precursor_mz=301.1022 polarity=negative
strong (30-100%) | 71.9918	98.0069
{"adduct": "[M-H]-", "neutral_mass": "302.1089", "formula": "C16H18N2O2S", "precursor_ion": "C16H17N2O2S-", "rdbe": "9", "name": "3-methyl-N-{[(2R,3S)-2-phenyloxolan-3-yl]methyl}-1,2-thiazole-4-carboxamide", "smiles": "Cc1nscc1C(=O)NCC1CCOC1c1ccccc1", "instrument": "Bruker timsTOF Pro 2", "collision_energy": "60 eV", "ccs": "172.8"}
